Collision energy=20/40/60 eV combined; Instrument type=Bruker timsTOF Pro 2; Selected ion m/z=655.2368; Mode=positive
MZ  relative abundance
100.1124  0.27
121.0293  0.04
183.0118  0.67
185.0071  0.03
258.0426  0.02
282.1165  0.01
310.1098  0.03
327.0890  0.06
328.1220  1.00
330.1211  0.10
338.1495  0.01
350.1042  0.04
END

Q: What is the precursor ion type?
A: [2M+H]+
Q: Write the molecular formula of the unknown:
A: C15H21NO5S
Q: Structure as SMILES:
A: CC(C)(C)CN(CC(=O)O)C(=O)c1ccc(S(C)(=O)=O)cc1
